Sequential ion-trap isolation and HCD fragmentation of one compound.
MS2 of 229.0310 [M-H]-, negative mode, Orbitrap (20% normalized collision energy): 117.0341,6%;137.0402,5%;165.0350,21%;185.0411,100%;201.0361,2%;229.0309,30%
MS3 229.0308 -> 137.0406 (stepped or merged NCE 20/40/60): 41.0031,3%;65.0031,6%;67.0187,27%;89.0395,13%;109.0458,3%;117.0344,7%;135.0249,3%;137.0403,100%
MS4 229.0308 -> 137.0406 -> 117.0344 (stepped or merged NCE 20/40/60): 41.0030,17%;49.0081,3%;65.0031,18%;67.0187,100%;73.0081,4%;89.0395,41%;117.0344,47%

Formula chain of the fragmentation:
C10H7F2O4- -(C2HFO3)-> C8H6FO- -(FH)-> C8H5O-
Formula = C10H8F2O4
Smiles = O=C(O)C1Cc2ccc(OC(F)F)cc2O1
